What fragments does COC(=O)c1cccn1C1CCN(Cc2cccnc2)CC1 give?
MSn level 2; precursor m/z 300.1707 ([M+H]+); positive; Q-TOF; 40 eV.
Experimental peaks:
Big peaks, over 30%: [92.0499 [C6H6N+]; 94.0654 [C6H8N+]]
Mid-size peaks, 5 to 30%: [82.0654 [C5H8N+]; 173.1082 [C11H13N2+]; 175.1235 [C11H15N2+]]
Small peaks, up to 5%: [65.0391 [C5H5+]; 80.0498 [C5H6N+]; 106.0657 [C7H8N+]; 126.0552 [C6H8NO2+]; 147.0922 [C9H11N2+]]
